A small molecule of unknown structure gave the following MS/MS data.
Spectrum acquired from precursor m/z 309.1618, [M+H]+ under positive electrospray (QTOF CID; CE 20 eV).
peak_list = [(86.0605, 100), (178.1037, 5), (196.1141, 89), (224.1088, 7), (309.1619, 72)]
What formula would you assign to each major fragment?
224.1088 C12H15FNO2+, 196.1141 C11H15FNO+, 178.1037 C11H13FN+, 86.0605 C4H8NO+
Q: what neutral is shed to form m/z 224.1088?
C4H7NO
What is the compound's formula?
C16H21FN2O3
Proposed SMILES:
CC1CN(C(=O)C2COCCN2)CC(c2ccc(F)cc2)O1
